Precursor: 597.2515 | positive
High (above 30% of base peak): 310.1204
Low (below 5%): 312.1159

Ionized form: [2M+Na]+
Anyone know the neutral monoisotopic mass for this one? 287.1304
Determine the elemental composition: C12H21N3O3S
Precursor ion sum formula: C24H42N6NaO6S2+
Instrument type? Bruker timsTOF Pro 2
Collision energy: 40 eV
CCS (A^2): 244.9
